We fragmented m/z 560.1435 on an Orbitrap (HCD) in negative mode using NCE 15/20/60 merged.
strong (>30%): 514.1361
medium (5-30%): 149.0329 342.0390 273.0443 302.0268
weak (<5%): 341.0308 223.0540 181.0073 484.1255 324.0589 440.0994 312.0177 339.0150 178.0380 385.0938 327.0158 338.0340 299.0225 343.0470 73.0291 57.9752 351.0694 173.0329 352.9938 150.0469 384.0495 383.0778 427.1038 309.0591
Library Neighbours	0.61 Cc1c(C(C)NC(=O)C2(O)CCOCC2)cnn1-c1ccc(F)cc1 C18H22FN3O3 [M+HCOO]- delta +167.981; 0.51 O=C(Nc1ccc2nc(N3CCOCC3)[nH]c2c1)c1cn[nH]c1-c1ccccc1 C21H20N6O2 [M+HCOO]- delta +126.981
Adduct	[M+HCOO]-
Formula	C21H24F3N5O5S
Fragments	514.1361 C21H23F3N5O5S-, 149.0329 C5H4F3N2-
Neutral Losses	CH2O2 (formic acid from the adduct) to 514.1361
Smiles	Cc1[nH]nc(C(F)(F)F)c1Cc1sc2c(c1C(=O)N1CC(C)(O)CO1)c(=O)n(C)c(=O)n2C(C)C
